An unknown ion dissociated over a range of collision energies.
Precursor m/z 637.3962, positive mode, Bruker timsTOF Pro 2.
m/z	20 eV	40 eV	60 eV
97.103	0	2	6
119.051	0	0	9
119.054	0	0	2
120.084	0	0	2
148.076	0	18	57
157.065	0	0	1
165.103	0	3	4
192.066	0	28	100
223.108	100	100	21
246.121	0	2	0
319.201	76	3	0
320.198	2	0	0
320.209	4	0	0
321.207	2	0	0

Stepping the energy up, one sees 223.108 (C11H15N2O3+) lose its lead to 192.066 (C10H10NO3+).
Question: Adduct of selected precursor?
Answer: [2M+H]+
Question: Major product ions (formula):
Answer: 319.201 C18H27N2O3+; 223.108 C11H15N2O3+; 192.066 C10H10NO3+; 148.076 C9H10NO+
Question: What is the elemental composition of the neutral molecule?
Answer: C18H26N2O3
Question: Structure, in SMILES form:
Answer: CNC(=O)c1cccc(CNC(=O)COC2CCCCC2C)c1
